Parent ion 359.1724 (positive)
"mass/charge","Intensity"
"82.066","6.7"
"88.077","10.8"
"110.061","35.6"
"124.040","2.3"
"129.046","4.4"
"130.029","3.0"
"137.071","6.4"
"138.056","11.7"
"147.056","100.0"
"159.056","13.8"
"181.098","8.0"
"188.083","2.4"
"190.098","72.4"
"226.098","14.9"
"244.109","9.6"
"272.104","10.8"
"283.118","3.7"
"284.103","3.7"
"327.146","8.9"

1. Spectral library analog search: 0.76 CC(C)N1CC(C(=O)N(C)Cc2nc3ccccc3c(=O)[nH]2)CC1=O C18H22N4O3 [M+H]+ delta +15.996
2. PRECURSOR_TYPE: [M+H]+
3. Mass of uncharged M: 358.1641
4. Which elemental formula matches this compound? C18H22N4O4
5. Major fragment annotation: 272.104 C14H14N3O3+; 226.098 C13H12N3O+; 190.098 C10H12N3O+; 159.056 C9H7N2O+; 147.056 C8H7N2O+; 138.056 C7H8NO2+; 110.061 C6H8NO+; 88.077 C4H10NO+
6. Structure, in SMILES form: CN(Cc1nc2ccccc2c(=O)[nH]1)C(=O)C1CC(=O)N(CCOC)C1
7. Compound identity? 1-(2-methoxyethyl)-N-methyl-5-oxo-N-[(4-oxo-3,4-dihydroquinazolin-2-yl)methyl]pyrrolidine-3-carboxamide
8. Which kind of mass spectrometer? Bruker timsTOF Pro 2
9. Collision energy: 40 eV
10. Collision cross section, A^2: 180.1
